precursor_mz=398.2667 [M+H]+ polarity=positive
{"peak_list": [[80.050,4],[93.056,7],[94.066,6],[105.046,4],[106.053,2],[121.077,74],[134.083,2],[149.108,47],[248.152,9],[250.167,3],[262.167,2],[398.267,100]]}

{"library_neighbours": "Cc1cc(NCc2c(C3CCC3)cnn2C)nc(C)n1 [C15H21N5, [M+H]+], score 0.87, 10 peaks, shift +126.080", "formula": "C21H31N7O", "fragments": "248.152 C12H18N5O+; 149.108 C9H13N2+; 121.077 C7H9N2+; 105.046 C6H5N2+; 80.050 C5H6N+", "groups": "amide, secondary amine, pyrrolidine, pyrazole, pyrimidine", "smiles": "CNC(=O)c1nc(C)c(C)c(N2CCC(NCc3c(C4CCC4)cnn3C)C2)n1", "instrument": "Bruker timsTOF Pro 2", "collision_energy": "stepped 20/40/60 eV", "ccs": "195.1"}
